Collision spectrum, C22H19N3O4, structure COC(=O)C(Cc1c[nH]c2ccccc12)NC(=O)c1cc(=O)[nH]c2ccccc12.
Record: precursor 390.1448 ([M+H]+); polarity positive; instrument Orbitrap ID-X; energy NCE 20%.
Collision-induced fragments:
130.0652	45
160.0760	4
170.0603	5
172.0397	7
188.0709	5
189.0661	6
201.0660	10
202.0865	54
313.0980	4
330.1242	100
358.1190	14
390.1456	57
